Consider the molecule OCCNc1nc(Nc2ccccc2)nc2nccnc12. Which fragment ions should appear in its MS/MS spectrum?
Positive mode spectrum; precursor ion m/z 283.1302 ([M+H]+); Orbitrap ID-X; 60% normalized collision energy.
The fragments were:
30-100%: m/z 222.0775 [C12H8N5+] 195.0666
5-30%: m/z 251.1039 [C13H11N6+] 248.0931 [C14H10N5+] 239.1040 [C12H11N6+] 238.1088 168.0557 121.0509 95.0491 94.0399 44.0495 [C2H6N+]
0-5%: m/z 283.1304 [C14H15N6O+]
